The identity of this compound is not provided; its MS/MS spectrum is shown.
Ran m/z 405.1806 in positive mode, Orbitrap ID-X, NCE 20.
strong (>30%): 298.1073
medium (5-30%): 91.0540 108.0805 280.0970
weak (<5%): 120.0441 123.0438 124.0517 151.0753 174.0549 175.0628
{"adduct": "[M+H]+", "formula": "C24H24N2O4", "smiles": "COc1ccc(OC(C)C(=O)Nc2ccccc2C(=O)NCc2ccccc2)cc1"}
